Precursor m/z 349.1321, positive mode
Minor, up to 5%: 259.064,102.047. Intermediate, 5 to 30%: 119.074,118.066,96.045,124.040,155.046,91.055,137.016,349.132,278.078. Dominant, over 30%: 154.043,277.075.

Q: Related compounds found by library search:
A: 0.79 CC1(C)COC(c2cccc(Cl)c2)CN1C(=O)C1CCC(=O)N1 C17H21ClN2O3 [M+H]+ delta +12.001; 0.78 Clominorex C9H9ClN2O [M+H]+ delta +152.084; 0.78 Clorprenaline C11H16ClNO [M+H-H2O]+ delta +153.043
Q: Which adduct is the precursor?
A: [M+H]+
Q: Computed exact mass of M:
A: 348.1241
Q: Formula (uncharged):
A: C18H21ClN2O3
Q: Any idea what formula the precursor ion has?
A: C18H22ClN2O3+
Q: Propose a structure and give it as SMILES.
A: Cc1cc(CC(=O)N2CC(c3ccccc3Cl)OCC2(C)C)no1
Q: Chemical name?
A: 1-[2-(2-chlorophenyl)-5,5-dimethylmorpholin-4-yl]-2-(5-methyl-1,2-oxazol-3-yl)ethan-1-one
Q: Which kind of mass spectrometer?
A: Bruker timsTOF Pro 2
Q: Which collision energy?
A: 20/40/60 eV combined
Q: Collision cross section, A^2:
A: 179.4
